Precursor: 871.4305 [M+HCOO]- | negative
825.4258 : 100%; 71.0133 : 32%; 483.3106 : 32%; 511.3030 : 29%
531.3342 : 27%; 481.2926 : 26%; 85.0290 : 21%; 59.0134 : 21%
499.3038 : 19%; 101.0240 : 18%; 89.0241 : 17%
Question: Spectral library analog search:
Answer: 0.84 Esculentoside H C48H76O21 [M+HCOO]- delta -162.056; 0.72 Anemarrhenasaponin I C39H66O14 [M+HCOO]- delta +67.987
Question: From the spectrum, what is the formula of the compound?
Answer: C42H66O16
Question: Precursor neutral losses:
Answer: CH2O2 (formic acid from the adduct) to 825.4258
Question: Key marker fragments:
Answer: 59.0134 = acetate or sugar cross-ring ion
Question: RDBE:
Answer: 10
Question: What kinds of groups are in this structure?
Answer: carboxylic acid, ester, alcohol, methoxy, glycoside
Question: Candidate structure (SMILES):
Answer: C(=O)(O)C12CCC(C)(C(=O)OC)CC1C1=CCC3C4(C)CC(O)C(OC5OCC(OC6OC(CO)C(O)C(O)C6O)C(O)C5O)C(C)(CO)C4CCC3(C)C1(C)CC2
Question: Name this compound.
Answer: Esculentoside A
Question: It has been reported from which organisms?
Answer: Phytolacca tetramera, Phytolacca americana, Phytolacca acinosa
Question: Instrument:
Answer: Orbitrap ID-X
Question: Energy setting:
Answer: merged NCE 15/20/60
